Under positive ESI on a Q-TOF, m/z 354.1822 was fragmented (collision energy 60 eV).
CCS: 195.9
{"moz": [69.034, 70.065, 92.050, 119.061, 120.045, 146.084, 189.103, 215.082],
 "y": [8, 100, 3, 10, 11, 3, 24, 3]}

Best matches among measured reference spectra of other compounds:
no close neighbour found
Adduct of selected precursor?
[M+H]+
So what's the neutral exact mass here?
353.1739
Neutral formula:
C20H23N3O3
Formula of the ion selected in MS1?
C20H24N3O3+
What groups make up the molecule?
amide, benzene ring, pyrrolidine
Top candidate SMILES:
N(C(=O)C1CCCN1C(=O)C1CC1)c1ccc(-c2nc(C)c(C)o2)cc1
Compound:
1-cyclopropanecarbonyl-N-[4-(4,5-dimethyl-1,3-oxazol-2-yl)phenyl]pyrrolidine-2-carboxamide
